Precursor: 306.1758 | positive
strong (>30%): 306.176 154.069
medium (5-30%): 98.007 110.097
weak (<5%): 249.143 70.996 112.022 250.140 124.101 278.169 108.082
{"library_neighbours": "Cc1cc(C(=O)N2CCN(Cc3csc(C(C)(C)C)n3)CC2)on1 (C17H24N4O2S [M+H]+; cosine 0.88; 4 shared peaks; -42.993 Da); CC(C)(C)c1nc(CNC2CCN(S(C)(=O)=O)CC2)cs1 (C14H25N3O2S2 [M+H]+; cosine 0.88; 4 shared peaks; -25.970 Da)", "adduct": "[M+H]+", "candidate_formulas": "C14H28ClN3S (-2.4 ppm), C15H23N5S (+3.6 ppm), C17H24ClN3 (+8.7 ppm), C12H19N9O (-9.0 ppm); 17 CHNOPSFCl formulas within 10 ppm", "formula": "C15H23N5S", "fragments": "154.069 C8H12NS+, 98.007 C4H4NS+", "smiles": "CC(C)(C)c1nc(Cn2cc(C3CCNCC3)nn2)cs1", "instrument": "Bruker timsTOF Pro 2", "collision_energy": "stepped 20/40/60 eV", "ccs": "182.1"}
